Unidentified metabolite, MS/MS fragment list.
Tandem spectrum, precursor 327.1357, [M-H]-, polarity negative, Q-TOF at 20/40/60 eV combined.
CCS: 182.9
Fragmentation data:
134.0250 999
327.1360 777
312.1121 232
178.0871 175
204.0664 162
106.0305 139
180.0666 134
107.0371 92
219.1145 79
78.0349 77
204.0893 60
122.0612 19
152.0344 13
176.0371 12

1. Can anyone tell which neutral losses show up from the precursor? CH3 (a methyl radical) to 312.1121
2. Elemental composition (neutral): C18H20N2O4
3. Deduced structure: COc1ccc(NC(=O)C2CCCN2C(=O)c2ccoc2C)cc1
